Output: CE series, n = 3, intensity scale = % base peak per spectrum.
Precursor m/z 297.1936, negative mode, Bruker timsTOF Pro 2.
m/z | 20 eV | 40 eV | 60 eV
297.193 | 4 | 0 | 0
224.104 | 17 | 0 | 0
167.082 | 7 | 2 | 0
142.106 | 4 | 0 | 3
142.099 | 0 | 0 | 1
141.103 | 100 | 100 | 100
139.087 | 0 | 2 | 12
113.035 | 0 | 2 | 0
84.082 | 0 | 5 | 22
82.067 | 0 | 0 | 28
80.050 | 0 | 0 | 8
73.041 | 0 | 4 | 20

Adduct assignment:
[M-H]-
Major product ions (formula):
224.104 C10H14N3O3-, 141.103 C7H13N2O-, 139.087 C7H11N2O-, 84.082 C5H10N-, 82.067 C5H8N-, 73.041 C2H5N2O-
Which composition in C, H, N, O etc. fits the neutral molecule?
C14H26N4O3
What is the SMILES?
N(CC)(CC)C(=O)CNC(=O)NCC(=O)NC1CCCC1
